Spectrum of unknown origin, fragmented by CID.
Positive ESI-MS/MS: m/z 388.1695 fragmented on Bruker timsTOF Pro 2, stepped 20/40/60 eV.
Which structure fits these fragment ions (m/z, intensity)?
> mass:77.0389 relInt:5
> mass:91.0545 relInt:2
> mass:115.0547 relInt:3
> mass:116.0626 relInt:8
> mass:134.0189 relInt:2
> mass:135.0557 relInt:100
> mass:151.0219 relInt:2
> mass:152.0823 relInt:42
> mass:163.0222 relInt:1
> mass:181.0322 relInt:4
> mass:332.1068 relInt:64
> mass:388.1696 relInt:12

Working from [M+H]+: M = 388.1695 - 1.0073 = 387.1622 Da.
Accurate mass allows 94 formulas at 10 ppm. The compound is C20H25N3O3S (+1.4 ppm, 10 rings plus double bonds).
My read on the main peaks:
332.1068 C16H18N3O3S+, loss of butene (C4H8)
181.0322 C9H9O2S+, loss of C11H17N3O
152.0823 C7H10N3O+, loss of C13H16O2S
135.0557 C7H7N2O+, loss of C13H19NO2S
116.0626 C9H8+, loss of C11H18N3O3S
115.0547 C9H7+, loss of C11H19N3O3S
77.0389 C6H5+, loss of C14H21N3O3S; phenyl
These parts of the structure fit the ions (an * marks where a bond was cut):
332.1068 *n1nc(C(=O)NC2CCS(=O)(=O)c3ccccc32)cc1C1CC1
181.0322 *C1CCS(=O)(=O)c2ccccc21
152.0823 *NC(=O)c1cc(C2CC2)n(*)n1
135.0557 *C(=O)c1cc(C2CC2)n(*)n1
Result: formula C20H25N3O3S, SMILES CC(C)(C)n1nc(C(=O)NC2CCS(=O)(=O)c3ccccc32)cc1C1CC1
